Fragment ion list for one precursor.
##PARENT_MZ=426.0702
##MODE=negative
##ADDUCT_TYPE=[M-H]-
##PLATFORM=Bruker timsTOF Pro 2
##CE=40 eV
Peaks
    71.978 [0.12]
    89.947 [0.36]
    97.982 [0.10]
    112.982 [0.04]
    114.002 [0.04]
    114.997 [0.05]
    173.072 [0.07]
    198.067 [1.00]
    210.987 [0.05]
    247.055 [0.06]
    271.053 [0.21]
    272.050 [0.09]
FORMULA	C19H17N5O3S2
SMILES	N(C(=O)CSc1nnc(NCc2ccco2)s1)c1cc(-c2ccc(C)cc2)no1
